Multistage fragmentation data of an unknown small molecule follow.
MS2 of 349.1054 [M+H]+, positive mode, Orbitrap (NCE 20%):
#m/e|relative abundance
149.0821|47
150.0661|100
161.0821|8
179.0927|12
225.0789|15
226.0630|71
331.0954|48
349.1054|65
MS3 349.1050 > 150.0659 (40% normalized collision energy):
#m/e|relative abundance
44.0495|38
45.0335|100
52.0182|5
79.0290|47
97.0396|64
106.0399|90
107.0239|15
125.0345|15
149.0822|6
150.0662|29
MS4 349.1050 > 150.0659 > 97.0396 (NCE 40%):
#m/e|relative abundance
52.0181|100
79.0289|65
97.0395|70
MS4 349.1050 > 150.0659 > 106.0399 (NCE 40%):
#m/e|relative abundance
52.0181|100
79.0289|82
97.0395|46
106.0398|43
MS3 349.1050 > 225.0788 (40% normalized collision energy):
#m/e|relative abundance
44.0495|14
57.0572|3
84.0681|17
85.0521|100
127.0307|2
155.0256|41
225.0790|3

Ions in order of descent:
C16H18ClN4O3+ -(C9H10ClNO2)-> C7H8N3O+ -(C3H3N)-> C4H5N2O+
C16H18ClN4O3+ -(C9H10ClNO2)-> C7H8N3O+ -(C2H4O)-> C5H4N3+
C16H18ClN4O3+ -(C5H4N2O2)-> C11H14ClN2O+
{"formula": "C16H17ClN4O3", "smiles": "Cc1cc(OCC(=O)NCCNC(=O)c2cnccn2)ccc1Cl"}
